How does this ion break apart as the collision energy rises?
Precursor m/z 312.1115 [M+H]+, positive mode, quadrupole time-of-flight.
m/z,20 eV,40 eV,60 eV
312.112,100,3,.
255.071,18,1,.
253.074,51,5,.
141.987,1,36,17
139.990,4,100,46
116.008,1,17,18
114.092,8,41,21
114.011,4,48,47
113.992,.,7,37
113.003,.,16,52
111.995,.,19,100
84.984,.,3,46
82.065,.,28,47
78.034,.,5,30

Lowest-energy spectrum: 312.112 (C14H19ClN3O3+) on top. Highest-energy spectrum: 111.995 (C5H3ClN+) on top.
FORMULA: C14H18ClN3O3
SMILES: O=C(c1ccncc1Cl)N1CCCC1(COC)C(=O)NC
